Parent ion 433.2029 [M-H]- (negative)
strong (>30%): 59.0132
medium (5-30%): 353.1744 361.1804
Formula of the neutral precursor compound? C24H31FO6
Calculated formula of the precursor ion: C24H30FO6-
SMILES: CC(=O)OCC(=O)C1(O)C(C)CC2C3CCC4=CC(=O)C=CC4(C)C3(F)C(O)CC21C
Annotated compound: Dexamethasone acetate
Instrument: Orbitrap ID-X
Which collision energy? NCE 20
